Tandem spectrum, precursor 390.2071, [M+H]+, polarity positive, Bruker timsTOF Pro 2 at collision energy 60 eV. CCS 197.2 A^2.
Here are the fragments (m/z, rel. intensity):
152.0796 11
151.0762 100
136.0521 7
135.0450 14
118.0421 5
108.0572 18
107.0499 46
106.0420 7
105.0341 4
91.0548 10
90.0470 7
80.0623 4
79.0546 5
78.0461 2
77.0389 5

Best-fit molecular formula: C25H27NO3
Structure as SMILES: c1ccccc1C(CC(=O)N(C)Cc1ccc(OC)c(OC)c1)c1ccccc1
Name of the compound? N-[(3,4-dimethoxyphenyl)methyl]-N-methyl-3,3-diphenylpropanamide
